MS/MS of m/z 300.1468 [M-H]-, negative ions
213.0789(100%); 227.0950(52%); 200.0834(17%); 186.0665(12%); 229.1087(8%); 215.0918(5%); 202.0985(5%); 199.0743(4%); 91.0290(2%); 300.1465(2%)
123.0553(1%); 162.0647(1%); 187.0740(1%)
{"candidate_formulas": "C15H19N5O2 (+0.7 ppm), C9H25Cl2N7 (-2.6 ppm), C10H19F4N5O (+5.0 ppm), C9H24ClN5O4 (+8.0 ppm), C10H25FN3O4P (-8.6 ppm); 23 CHNOPSFCl formulas within 10 ppm", "formula": "C15H19N5O2", "fragments": "229.1087 C12H13N4O-; 227.0950 C12H11N4O-; 215.0918 C11H11N4O-; 213.0789 C11H9N4O-; 202.0985 C11H12N3O-; 200.0834 C11H10N3O-; 186.0665 C10H8N3O-", "smiles": "CCNC(=O)CNc1ccc(-c2nc(C)c(C)c(=O)[nH]2)cn1", "name": "2-{[5-(4,5-dimethyl-6-oxo-1,6-dihydropyrimidin-2-yl)pyridin-2-yl]amino}-N-ethylacetamide", "instrument": "Bruker timsTOF Pro 2", "collision_energy": "40 eV", "ccs": "181.8"}
